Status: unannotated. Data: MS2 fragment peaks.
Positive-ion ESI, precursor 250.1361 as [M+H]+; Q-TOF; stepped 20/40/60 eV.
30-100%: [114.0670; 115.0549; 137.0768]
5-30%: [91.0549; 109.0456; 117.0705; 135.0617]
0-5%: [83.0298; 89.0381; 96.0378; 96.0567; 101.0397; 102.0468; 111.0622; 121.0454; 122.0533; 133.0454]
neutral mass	249.1277
precursor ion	C13H17FN3O+
fragments	137.0768 C9H10F+, 135.0617 C9H8F+, 121.0454 C8H6F+, 114.0670 C4H8N3O+, 109.0456 C7H6F+
diagnostic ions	109.0456 = fluorobenzyl
formula	C13H16FN3O
rdbe	7
groups	alcohol; benzene ring; aryl fluoride
name	2-{1-[(1S)-1-(4-fluoro-2-methylphenyl)ethyl]-1H-1,2,3-triazol-4-yl}ethan-1-ol
smiles	Cc1cc(F)ccc1C(C)n1cc(CCO)nn1
